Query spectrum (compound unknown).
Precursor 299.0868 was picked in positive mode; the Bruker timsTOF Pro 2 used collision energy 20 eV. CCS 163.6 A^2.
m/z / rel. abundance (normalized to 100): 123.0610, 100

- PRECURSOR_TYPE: [M+H]+
- Which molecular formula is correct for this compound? C13H15FN2O3S
- Annotation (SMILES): Cc1cc(CNS(=O)(=O)Cc2nocc2C)ccc1F
